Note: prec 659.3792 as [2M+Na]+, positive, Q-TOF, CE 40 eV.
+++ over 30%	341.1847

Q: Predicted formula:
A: C18H26N2O3
Q: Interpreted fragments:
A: 341.1847 C18H26N2NaO3+
